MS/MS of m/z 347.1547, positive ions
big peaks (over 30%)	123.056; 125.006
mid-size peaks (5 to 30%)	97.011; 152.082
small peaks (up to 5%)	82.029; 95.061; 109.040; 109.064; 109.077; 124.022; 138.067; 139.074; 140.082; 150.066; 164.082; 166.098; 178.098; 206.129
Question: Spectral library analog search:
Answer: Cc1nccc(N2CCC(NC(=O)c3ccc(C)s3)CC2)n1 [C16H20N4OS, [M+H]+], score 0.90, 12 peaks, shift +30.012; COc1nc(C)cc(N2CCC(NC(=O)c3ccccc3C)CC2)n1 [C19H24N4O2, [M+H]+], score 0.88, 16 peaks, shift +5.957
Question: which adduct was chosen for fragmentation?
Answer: [M+H]+
Question: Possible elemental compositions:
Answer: C17H22N4O2S (+3.1 ppm), C13H22N4O7 (-4.1 ppm), C11H25Cl2FN6O (+6.7 ppm), C19H23ClN2O2 (+7.6 ppm), C14H18N8O3 (-8.0 ppm); 67 CHNOPSFCl formulas within 10 ppm
Question: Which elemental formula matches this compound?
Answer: C17H22N4O2S
Question: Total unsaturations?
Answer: 9
Question: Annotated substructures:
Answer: amide, methoxy, piperidine, thiophene, pyrimidine
Question: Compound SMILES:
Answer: COc1nc(C)cc(N2CCC(NC(=O)c3ccc(C)s3)CC2)n1
Question: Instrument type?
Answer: Bruker timsTOF Pro 2
Question: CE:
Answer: 60 eV
Question: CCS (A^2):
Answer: 188.9
